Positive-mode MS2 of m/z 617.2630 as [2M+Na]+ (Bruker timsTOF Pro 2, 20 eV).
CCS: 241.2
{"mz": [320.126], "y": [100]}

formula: C18H19NO3
